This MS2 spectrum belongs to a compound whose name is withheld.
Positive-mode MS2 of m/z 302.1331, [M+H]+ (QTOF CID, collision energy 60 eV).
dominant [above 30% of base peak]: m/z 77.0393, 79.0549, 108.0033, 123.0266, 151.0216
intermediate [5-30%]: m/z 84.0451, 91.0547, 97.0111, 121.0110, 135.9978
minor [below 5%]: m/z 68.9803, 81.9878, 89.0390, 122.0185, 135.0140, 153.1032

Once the [M+H]+ adduct is accounted for, M = 302.1331 - 1.0073 = 301.1258 Da.
Mass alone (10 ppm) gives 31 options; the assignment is C16H19N3OS, error +3.1 ppm, RDBE 9.
Consistent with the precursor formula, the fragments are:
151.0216 C8H7OS+, loss of C8H13N3
123.0266 C7H7S+, loss of C9H13N3O
122.0185 C7H6S+, loss of C9H14N3O
121.0110 C7H5S+, loss of C9H15N3O
108.0033 C6H4S+, loss of C10H16N3O
79.0549 C6H7+, loss of C10H13N3OS
77.0393 C6H5+, loss of C10H15N3OS; phenyl
Structural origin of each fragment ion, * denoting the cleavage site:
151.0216 *C(=O)c1ccc(SC)cc1
123.0266 *c1ccc(SC)cc1
122.0185 *c1ccc(SC)cc1
121.0110 *c1ccc(SC)cc1
Note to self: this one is CSc1ccc(C(=O)Nc2cc(C)nc(C(C)C)n2)cc1, C16H19N3OS.
